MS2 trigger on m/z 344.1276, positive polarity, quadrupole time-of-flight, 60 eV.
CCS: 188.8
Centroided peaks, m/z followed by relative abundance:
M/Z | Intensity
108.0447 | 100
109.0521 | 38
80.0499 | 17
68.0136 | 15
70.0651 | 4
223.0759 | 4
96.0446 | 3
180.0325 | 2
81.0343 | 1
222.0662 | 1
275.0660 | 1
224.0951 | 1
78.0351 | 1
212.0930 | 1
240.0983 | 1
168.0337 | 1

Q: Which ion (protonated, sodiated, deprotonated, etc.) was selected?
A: [M+H]+
Q: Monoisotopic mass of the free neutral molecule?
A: 343.1200
Q: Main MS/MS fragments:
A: 108.0447 C6H6NO+; 96.0446 C5H6NO+; 80.0499 C5H6N+; 70.0651 C4H8N+
Q: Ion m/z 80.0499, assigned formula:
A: C5H6N+
Q: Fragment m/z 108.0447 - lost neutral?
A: C11H13ClN4
Q: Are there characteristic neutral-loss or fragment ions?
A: 70.0651 = pyrrolinium (proline/pyrrolidine immonium)
Q: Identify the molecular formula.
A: C17H18ClN5O
Q: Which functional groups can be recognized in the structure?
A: secondary amine; aniline nitrogen; nitrile; pyridine; pyrrolidine; aryl chloride
Q: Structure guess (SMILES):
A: Cc1c(Cl)cnc(NCc2cc(OC3CCNC3)ccn2)c1C#N
